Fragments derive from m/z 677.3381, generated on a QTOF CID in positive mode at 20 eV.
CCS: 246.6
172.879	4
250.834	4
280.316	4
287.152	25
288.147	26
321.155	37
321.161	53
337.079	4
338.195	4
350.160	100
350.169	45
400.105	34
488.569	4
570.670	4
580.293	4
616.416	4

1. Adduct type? [2M+Na]+
2. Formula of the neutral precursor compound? C19H22FN3O
3. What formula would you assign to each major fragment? 288.147 C17H19N3Na+
4. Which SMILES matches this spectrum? O=C(CCc1ccncn1)N1CCCC(c2ccc(F)cc2)CC1
